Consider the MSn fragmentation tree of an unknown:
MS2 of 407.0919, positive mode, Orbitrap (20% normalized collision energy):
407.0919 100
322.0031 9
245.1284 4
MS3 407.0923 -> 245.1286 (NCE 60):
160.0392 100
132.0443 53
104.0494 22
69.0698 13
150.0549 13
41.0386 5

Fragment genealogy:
C20H21Cl2N2O3+ -(C6H4Cl2O)-> C14H17N2O2+
1. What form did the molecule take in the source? [M+H]+
2. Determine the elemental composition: C20H20Cl2N2O3
3. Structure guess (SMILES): O=C(COc1ccc(Cl)cc1Cl)Nc1ccc(C(=O)N2CCCCC2)cc1
